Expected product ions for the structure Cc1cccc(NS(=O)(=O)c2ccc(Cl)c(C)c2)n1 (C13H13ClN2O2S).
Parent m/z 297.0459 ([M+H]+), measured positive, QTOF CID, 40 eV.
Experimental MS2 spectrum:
{80.051, 0.26}, {81.058, 0.29}, {89.039, 0.03}, {92.050, 0.03}, {108.069, 1.00}, {125.016, 0.29}, {153.023, 0.02}, {196.100, 0.05}, {231.069, 0.04}.
Collision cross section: 165.7
